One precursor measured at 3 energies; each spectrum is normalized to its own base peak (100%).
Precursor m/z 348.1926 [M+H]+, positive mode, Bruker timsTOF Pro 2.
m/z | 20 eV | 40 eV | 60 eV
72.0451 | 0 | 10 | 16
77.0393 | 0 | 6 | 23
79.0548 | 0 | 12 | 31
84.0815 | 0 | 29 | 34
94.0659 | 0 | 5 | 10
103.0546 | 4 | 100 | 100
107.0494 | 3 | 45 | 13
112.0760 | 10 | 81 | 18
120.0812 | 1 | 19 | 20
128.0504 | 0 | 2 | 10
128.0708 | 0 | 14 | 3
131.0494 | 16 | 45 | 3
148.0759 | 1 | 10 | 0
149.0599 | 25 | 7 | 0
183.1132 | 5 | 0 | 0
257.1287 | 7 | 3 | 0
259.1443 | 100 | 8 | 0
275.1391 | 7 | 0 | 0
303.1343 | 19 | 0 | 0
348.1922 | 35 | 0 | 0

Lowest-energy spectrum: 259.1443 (C15H19N2O2+) on top. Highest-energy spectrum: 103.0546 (C8H7+) on top.
1. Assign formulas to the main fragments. 303.1343 C16H19N2O4+, 259.1443 C15H19N2O2+, 149.0599 C9H9O2+, 148.0759 C9H10NO+, 131.0494 C9H7O+, 128.0708 C6H10NO2+, 120.0812 C8H10N+, 112.0760 C6H10NO+
2. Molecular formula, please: C18H25N3O4
3. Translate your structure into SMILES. C(=O)(NCC(C(=O)O)c1ccccc1)C1CCN(C(=O)N(C)C)CC1
